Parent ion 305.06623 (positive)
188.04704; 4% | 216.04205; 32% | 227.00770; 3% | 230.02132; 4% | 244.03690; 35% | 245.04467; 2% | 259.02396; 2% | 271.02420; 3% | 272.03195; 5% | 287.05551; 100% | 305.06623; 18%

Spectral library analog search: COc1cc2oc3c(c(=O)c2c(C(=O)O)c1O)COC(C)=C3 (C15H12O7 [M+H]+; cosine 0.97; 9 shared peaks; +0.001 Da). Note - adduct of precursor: [M+H-H2O]+. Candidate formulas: C7H20FN4O3PS2 (-1.0 ppm), C15H14O8 (+2.0 ppm), C10H19N4O2PS2 (+2.5 ppm), C9H16ClN6O3P (-4.6 ppm), C10H15ClN4O6 (+4.7 ppm); 39 CHNOPSFCl formulas within 5 ppm. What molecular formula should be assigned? C15H14O8. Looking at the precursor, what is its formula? C15H13O7+. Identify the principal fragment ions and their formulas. 287.05551 C15H11O6+, 244.03690 C13H8O5+, 216.04205 C12H8O4+. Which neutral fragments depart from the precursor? H2O (water) to 287.05551. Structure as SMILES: COC(=O)c1c(O)c(O)cc2oc3c(c(=O)c12)COC(C)(O)C3. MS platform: Orbitrap ID-X. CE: stepped or merged NCE 15/20/60.
